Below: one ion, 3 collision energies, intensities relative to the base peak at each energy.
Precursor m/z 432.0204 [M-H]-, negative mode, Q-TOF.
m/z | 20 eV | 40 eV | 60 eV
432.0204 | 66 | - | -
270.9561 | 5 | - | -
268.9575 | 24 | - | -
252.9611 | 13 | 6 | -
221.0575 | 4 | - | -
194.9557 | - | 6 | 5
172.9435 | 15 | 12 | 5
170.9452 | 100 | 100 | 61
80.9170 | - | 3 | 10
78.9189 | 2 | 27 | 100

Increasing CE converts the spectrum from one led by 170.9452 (C6H4BrO-) to one led by 78.9189 (Br-).
{"formula": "C18H16BrN3O5", "smiles": "COc1ccc(-c2nonc2NC(=O)COc2ccc(Br)cc2)cc1OC", "name": "2-(4-bromophenoxy)-N-[4-(3,4-dimethoxyphenyl)-1,2,5-oxadiazol-3-yl]acetamide"}
